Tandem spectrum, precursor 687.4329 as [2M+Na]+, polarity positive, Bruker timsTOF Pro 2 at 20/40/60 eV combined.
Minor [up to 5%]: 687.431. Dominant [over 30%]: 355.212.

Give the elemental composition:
C18H28N4O2
